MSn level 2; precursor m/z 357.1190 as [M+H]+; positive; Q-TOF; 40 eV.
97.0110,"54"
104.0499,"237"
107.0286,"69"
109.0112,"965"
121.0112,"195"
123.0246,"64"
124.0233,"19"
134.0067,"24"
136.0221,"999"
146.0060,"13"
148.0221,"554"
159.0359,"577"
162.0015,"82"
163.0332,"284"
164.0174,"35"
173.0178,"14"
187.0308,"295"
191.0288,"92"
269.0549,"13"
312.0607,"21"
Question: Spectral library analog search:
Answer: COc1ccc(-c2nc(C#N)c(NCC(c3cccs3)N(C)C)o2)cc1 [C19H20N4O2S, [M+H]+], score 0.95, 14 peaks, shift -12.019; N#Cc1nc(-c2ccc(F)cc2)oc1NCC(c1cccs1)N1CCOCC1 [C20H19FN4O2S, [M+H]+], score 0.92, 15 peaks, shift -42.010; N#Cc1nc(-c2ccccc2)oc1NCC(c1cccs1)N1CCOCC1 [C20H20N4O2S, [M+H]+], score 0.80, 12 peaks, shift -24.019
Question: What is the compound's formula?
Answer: C18H17FN4OS
Question: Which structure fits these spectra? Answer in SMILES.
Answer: CN(C)C(CNc1oc(-c2ccccc2F)nc1C#N)c1cccs1
